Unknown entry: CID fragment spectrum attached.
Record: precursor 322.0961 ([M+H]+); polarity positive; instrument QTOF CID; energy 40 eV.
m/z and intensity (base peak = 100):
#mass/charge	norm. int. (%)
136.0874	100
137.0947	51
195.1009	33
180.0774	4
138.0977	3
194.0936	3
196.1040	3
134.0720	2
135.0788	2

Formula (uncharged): C15H16ClN3O3. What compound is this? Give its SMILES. COC(=O)C1CCc2nnc(COc3ccc(Cl)cc3)n2C1.
